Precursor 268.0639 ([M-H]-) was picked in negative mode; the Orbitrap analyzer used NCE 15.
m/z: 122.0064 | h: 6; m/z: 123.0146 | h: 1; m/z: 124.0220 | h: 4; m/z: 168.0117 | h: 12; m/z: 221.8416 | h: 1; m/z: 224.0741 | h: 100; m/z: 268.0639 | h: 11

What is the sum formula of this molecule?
C12H15NO4S
Major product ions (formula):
224.0741 C11H14NO2S-, 168.0117 C7H6NO2S-, 122.0064 C6H4NS-
Which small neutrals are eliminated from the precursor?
CO2 (carbon dioxide) to 224.0741, C5H8O2 (a Boc group, as isobutene + CO2) to 168.0117
Structural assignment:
CC(C)(C)OC(=O)N1CCc2sc(C(=O)O)cc21
